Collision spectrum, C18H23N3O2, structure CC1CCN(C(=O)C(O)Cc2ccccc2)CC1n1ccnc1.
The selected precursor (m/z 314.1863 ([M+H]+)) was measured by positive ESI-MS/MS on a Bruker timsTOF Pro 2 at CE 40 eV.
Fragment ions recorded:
69.045 34 C3H5N2+
69.071 30 C5H9+
79.055 29 C6H7+
81.070 36 C6H9+
82.066 73 C5H8N+
96.045 31 C5H6NO+
96.081 34 C6H10N+
98.097 999 C6H12N+
103.055 94 C8H7+
121.065 101 C8H9O+
124.076 40 C7H10NO+
200.144 27 C14H18N+
246.150 25 C15H20NO2+
CCS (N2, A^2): 168.6
